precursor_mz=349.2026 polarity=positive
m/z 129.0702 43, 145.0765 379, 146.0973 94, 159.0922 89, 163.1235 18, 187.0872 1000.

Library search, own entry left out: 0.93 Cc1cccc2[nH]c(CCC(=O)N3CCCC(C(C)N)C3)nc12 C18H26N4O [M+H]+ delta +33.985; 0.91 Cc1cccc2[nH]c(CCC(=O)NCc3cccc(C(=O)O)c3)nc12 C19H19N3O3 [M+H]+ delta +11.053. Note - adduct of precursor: [M+H]+. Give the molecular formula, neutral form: C21H24N4O. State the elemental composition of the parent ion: C21H25N4O+. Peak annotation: 187.0872 C11H11N2O+; 159.0922 C10H11N2+; 146.0973 C10H12N+; 145.0765 C9H9N2+; 129.0702 C10H9+. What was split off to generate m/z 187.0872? C10H14N2. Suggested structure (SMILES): Cc1cccc2[nH]c(CCC(=O)N3CC(N)C(c4ccccc4)C3)nc12. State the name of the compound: 1-[(3S,4R)-3-amino-4-phenylpyrrolidin-1-yl]-3-(4-methyl-1H-1,3-benzodiazol-2-yl)propan-1-one. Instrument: Bruker timsTOF Pro 2. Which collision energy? 40 eV. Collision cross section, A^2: 193.3.
